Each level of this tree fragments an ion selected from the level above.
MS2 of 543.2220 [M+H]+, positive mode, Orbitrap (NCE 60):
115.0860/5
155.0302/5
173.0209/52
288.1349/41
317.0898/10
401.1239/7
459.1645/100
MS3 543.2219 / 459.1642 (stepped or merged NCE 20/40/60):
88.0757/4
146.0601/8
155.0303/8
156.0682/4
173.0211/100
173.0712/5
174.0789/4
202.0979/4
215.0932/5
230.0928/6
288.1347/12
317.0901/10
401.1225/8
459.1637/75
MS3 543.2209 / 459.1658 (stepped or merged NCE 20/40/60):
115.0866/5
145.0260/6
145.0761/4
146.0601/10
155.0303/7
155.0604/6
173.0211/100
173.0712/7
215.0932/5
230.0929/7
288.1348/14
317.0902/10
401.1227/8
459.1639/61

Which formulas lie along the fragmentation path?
C28H30F3N4O4+, minus C5H8O gives C23H22F3N4O3+
C28H30F3N4O4+, minus C5H8O gives C23H22F3N4O3+
{"formula": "C28H29F3N4O4", "class": "Pyridines and derivatives / Bipyridines and oligopyridines", "smiles": "C(F)(F)(F)c1cccc(C(=O)Nc2cnc(C)c(-c3cnc(OC4CCOCC4)c(N4CCOCC4)c3)c2)c1"}
